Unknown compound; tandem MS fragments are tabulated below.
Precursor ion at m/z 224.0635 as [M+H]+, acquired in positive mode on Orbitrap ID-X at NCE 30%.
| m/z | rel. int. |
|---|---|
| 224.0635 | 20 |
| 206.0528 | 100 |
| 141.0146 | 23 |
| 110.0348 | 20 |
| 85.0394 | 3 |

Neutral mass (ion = [M+H]+): 224.0635 - 1.0073 = 223.0562 Da.
Within 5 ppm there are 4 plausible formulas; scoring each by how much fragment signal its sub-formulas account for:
C5H13N5OS2 +0.3 ppm, 86%
C12H11ClFN -0.8 ppm, 0%
C10H7F2N3O +2.3 ppm, 100%
C7H8F3N3O2 -2.9 ppm, 16%
Top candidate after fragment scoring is C10H7F2N3O at +2.3 ppm with RDBE 8.
Fragments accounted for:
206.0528 C10H6F2N3+, loss of water (H2O)
141.0146 C7H3F2O+, loss of C3H5N3
110.0348 C4H4N3O+, loss of C6H4F2
Fragment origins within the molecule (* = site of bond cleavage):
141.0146 *C(=O)c1c(F)cccc1F
110.0348 *C(=O)Nc1ccn[nH]1
Identified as CRAC intermediate 1 (C10H7F2N3O); SMILES: O=C(Nc1ccn[nH]1)c1c(F)cccc1F
